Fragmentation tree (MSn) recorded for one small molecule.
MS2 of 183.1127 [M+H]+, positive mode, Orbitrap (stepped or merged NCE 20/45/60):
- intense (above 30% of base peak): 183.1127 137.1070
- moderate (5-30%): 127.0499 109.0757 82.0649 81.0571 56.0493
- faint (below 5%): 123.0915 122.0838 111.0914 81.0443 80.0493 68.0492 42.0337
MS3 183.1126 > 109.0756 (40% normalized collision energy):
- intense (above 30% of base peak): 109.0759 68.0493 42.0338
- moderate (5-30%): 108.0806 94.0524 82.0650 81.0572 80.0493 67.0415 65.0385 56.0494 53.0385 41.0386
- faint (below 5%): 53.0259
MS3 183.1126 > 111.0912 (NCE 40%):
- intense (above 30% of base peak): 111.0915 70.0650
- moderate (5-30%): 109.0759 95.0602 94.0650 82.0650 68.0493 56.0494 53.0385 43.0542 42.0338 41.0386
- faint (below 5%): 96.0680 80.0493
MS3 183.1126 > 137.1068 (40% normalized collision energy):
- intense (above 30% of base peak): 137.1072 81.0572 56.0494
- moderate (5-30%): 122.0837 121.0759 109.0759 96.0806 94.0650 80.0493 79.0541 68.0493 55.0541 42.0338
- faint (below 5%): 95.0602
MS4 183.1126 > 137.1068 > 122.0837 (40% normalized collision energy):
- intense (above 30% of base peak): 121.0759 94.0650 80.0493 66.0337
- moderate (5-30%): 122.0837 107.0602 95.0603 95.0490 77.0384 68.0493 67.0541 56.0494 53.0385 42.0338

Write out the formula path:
C9H15N2O2+ -(C3H6O2)-> C6H9N2+
C9H15N2O2+ -(C3H4O2)-> C6H11N2+
C9H15N2O2+ -(CH2O2)-> C8H13N2+ -(CH3)-> C7H10N2+
1. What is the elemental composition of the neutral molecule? C9H14N2O2
2. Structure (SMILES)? Cc1nn(C)c(C)c1C(C)C(=O)O
